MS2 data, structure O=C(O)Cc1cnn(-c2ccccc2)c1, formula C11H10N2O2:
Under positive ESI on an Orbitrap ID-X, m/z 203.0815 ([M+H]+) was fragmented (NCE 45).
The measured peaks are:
**Large (>30%)** 130.065; 157.076
**Medium (5-30%)** 103.054; 104.049; 117.057; 128.049; 140.049; 146.060; 156.068
**Small (<5%)** 54.034; 77.038; 95.049; 142.053; 203.082
